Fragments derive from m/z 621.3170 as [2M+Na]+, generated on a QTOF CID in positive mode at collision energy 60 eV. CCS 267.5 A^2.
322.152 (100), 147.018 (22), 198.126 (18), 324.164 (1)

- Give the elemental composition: C17H21N3O2
- From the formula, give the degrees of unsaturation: 9
- Best-matching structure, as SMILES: Cc1cc(NC(=O)N2CCc3c(cccc3C(C)C)C2)no1
